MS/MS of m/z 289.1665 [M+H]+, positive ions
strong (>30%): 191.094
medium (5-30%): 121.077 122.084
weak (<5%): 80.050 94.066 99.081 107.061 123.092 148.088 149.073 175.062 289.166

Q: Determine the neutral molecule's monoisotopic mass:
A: 288.1586
Q: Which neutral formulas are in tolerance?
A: C10H23F3N4S (-1.1 ppm), C15H20N4O2 (+2.1 ppm), C12H24ClF3N2 (+4.2 ppm), C10H20F4N4O (+6.6 ppm); 15 CHNOPSFCl formulas within 10 ppm
Q: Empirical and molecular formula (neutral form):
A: C15H20N4O2
Q: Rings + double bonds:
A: 8
Q: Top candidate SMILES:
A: COC1(c2noc(-c3cncc(N(C)C)c3)n2)CCCC1
Q: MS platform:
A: Bruker timsTOF Pro 2
Q: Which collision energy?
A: 20/40/60 eV combined
Q: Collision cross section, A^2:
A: 177.9
